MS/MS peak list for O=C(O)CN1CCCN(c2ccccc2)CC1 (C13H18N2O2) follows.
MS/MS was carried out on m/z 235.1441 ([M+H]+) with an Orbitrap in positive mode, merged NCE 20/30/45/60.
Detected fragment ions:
abundant, 30-100%: m/z 106.0650 [C7H8N+] 235.1444 [C13H19N2O2+]
less abundant, 5-30%: m/z 56.0493 [C3H6N+] 58.0650 [C3H8N+] 88.0756 [C4H10NO+] 102.0549 [C4H8NO2+] 116.0706 [C5H10NO2+] 120.0807 [C8H10N+] 132.0808 [C9H10N+] 134.0964 [C9H12N+] 189.1389 [C12H17N2+]
low abundance, 0-5%: m/z 42.0338 [C2H4N+] 70.0650 [C4H8N+] 79.0540 [C6H7+] 118.0650 [C8H8N+] 207.1132 [C11H15N2O2+]
